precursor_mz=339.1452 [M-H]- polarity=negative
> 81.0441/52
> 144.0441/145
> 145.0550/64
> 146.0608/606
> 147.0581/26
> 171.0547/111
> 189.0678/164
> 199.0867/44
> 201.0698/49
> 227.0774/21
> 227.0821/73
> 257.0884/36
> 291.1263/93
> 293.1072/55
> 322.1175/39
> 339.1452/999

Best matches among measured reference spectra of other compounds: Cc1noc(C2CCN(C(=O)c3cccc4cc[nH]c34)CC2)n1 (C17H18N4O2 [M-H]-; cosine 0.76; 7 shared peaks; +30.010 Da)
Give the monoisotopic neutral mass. 340.1535
Deduce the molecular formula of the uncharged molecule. C18H20N4O3
Assign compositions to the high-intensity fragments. 291.1263 C17H15N4O-; 189.0678 C10H9N2O2-; 145.0550 C9H7NO-
Moieties: amide; lactam; benzene ring; imidazole
What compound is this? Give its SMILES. Cn1ccnc1C1OCCC1NC(=O)c1ccc2c(c1)CCC(=O)N2
MS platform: Bruker timsTOF Pro 2
CE: 40 eV
CCS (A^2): 196.5
